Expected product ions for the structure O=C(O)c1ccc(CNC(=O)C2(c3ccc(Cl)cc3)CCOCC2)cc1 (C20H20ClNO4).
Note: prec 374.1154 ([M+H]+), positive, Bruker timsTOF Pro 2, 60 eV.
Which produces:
peakList = [(102.047,139),(103.054,171),(107.050,124),(115.055,207),(116.062,181),(125.016,1000),(128.062,84),(129.070,384),(130.078,595),(135.044,59),(137.016,975),(139.032,358),(141.070,97),(142.078,206),(151.031,172),(165.047,234)]
Ion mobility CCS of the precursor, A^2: 187.0
